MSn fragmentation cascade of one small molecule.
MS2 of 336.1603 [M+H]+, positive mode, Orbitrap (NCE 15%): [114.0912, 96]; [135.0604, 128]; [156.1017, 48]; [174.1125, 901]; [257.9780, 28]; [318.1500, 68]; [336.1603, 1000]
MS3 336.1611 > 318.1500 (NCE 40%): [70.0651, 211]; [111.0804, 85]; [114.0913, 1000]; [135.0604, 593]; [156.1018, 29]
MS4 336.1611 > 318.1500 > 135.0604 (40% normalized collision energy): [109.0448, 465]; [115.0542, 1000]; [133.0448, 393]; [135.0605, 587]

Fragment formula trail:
C18H23FNO4+ -(H2O)-> C18H21FNO3+ -(C9H13NO3)-> C9H8F+
Formula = C18H22FNO4
Smiles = O=C(O)CCN(CC1CCCO1)C(=O)C1CCc2cc(F)ccc21
